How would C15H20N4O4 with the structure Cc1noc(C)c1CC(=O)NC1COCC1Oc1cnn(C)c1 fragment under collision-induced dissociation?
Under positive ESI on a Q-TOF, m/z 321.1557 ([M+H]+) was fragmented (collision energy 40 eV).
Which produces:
68.051   14 (C4H6N+) | 82.066   14 (C5H8N+) | 86.061   11 (C4H8NO+) | 94.066   10 (C6H8N+) | 99.056   61 (C4H7N2O+) | 110.061   100 (C6H8NO+) | 111.058   55 (C5H7N2O+) | 112.077   14 (C6H10NO+) | 121.077   8 (C7H9N2+) | 123.056   10 (C6H7N2O+) | 125.072   11 (C6H9N2O+) | 137.072   17 (C7H9N2O+) | 138.056   6 (C7H8NO2+) | 139.087   20 (C7H11N2O+) | 149.072   17 (C8H9N2O+) | 155.082   15 (C7H11N2O2+) | 166.099   7 (C8H12N3O+) | 167.082   43 (C8H11N2O2+) | 184.109   32 (C8H14N3O2+) | 207.114   22 (C11H15N2O2+)
Collision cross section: 166.2
